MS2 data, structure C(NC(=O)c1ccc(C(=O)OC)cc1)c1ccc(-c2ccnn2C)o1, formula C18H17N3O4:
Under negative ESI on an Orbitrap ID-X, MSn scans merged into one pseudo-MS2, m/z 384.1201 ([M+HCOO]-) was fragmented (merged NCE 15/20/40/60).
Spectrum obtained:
# INTENSE [over 30%]
338.1145 [C18H16N3O4-]
# MODERATE [5 to 30%]
41.9981 [CNO-],44.9977 [CHO2-],121.0291 [C7H5O2-],178.0504 [C9H8NO3-]
# FAINT [up to 5%]
174.0668 [C9H8N3O-],147.0559 [C8H7N2O-]
